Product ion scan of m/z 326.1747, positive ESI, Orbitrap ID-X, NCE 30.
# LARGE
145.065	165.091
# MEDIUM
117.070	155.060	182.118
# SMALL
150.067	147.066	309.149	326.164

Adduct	[M+H]+
Formula	C20H23NO3
Smiles	COc1ccc(CCNC(=O)C2CC2c2ccccc2)cc1OC
